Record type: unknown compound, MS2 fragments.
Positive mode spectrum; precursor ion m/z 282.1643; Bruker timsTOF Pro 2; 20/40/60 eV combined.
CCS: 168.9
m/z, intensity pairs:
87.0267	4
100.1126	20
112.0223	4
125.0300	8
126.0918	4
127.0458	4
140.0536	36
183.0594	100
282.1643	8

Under [M+H]+, neutral M equals 282.1643 - 1.0073 = 281.1570 Da.
Mass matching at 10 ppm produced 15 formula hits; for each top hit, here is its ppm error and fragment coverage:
C14H23N3OS +3.0 ppm, 100%
C13H25ClFNO2 +4.4 ppm, 67%
C12H25FNO3P +5.0 ppm, 69%
C11H21F2N3O3 +6.8 ppm, 69%
The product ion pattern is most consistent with C14H23N3OS (mass error +3.0 ppm, RDBE 5).
Interpretation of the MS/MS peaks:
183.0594 C8H11N2OS+, loss of C6H13N
140.0536 C7H10NS+, loss of C7H14N2O
127.0458 C6H9NS+, loss of C8H15N2O
126.0918 C7H12NO+, loss of C7H12N2S
125.0300 C6H7NS+, loss of C8H17N2O
112.0223 C5H6NS+, loss of C9H18N2O
100.1126 C6H14N+, loss of C8H10N2OS
Confirmed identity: N-[2-(5-ethyl-1,3-thiazol-2-yl)ethyl]azepane-1-carboxamide, C14H23N3OS, C1CCCCCN1C(=O)NCCc1ncc(CC)s1
